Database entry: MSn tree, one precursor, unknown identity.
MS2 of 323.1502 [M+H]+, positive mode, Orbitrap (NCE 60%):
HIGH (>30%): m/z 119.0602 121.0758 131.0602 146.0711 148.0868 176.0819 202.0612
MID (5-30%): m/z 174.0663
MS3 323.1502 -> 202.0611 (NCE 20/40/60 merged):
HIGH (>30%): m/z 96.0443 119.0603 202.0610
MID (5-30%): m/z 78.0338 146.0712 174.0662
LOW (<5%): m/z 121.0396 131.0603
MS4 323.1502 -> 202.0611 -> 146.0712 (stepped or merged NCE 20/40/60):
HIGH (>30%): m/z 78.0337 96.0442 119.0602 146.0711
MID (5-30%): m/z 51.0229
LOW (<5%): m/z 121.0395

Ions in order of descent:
C18H19N4O2+ -(C8H11N)-> C10H8N3O2+ -(C2O2)-> C8H8N3+
formula	C18H18N4O2
smiles	Cc1cccc(NC(=O)Nc2c(C)nc3ccccn3c2=O)c1C
